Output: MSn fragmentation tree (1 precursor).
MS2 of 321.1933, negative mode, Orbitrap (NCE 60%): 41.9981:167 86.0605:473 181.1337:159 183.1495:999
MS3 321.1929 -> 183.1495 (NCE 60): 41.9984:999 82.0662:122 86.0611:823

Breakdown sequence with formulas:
C16H25N4O3- -(C6H6N2O2)-> C10H19N2O-
ADDUCT	[M-H]-
FORMULA	C16H26N4O3
SMILES	Cc1noc(C)c1NC(=O)N1CCCC(CNC(=O)C(C)C)C1
